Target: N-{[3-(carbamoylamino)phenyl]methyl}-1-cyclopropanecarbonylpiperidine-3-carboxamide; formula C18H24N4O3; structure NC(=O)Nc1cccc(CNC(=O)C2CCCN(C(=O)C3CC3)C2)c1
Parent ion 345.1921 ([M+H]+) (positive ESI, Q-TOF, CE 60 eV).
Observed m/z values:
strong (>30%): 84.0815 [C5H10N+] 132.0448 [C8H6NO+] 106.0657 [C7H8N+] 112.0762 [C6H10NO+]
medium (5-30%): 149.0714 [C8H9N2O+] 77.0393 [C6H5+] 69.0341 [C4H5O+] 79.0547 [C6H7+] 104.0503 [C7H6N+]
weak (<5%): 152.1067 [C9H14NO+] 110.0605 [C6H8NO+] 78.0342 [C5H4N+]
Ion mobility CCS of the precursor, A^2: 176.1
